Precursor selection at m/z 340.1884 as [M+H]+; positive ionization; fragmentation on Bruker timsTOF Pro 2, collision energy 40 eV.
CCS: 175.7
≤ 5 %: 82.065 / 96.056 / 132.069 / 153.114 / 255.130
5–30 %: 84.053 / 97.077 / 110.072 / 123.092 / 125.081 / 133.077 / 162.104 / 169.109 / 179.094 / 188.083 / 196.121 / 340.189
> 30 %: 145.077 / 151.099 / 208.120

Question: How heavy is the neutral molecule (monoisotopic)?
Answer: 339.1808
Question: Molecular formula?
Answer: C17H21N7O
Question: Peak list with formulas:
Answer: 208.120 C9H14N5O+; 151.099 C7H11N4+; 145.077 C9H9N2+
Question: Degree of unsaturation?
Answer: 11
Question: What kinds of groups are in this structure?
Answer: amide, tertiary amine, benzene ring, imidazole
Question: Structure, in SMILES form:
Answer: c12ccccc1[nH]c(CCNC(=O)C1Cn3c(C)nnc3CN1C)n2
Question: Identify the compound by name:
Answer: N-[2-(1H-1,3-benzodiazol-2-yl)ethyl]-3,7-dimethyl-5H,6H,7H,8H-[1,2,4]triazolo[4,3-a]pyrazine-6-carboxamide
